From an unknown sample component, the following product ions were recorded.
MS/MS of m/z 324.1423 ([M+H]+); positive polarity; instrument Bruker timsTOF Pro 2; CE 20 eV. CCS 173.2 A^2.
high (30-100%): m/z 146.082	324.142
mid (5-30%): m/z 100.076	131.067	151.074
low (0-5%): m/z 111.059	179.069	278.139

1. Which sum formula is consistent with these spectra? C14H20F3NO4
2. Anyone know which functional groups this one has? carboxylic acid; amide; methoxy; pyrrolidine; trifluoromethyl
3. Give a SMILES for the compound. COC1(C(=O)O)CCN(C(=O)C2CCCC(C(F)(F)F)C2)C1
